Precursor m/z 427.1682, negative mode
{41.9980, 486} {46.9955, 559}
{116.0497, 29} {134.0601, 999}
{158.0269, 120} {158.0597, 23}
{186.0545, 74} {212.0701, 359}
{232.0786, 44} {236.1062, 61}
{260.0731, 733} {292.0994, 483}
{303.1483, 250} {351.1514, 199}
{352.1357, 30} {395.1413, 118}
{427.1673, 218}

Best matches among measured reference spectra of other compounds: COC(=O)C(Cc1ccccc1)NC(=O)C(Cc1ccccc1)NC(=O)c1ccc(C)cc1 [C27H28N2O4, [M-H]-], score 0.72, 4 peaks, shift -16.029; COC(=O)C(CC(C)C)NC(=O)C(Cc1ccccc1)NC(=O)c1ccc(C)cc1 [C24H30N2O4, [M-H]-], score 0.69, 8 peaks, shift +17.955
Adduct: [M-H]-
Anyone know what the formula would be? C23H28N2O4S
NEUTRAL_LOSSES: CH4O (methanol) to 395.1413
Candidate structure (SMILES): COC(=O)C(CCSC)NC(=O)C(Cc1ccccc1)NC(=O)c1ccc(C)cc1
Which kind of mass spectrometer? Orbitrap ID-X
Which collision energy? NCE 20/30/60 merged
